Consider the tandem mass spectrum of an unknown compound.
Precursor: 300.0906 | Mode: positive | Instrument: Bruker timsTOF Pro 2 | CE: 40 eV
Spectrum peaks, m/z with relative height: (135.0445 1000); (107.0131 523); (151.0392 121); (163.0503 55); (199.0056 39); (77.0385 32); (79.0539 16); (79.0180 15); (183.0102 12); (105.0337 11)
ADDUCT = [M+H]+
FORMULA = C13H17NO5S
SMILES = S(=O)(=O)(NCC1CCOC1)c1ccc2c(c1)OCCO2
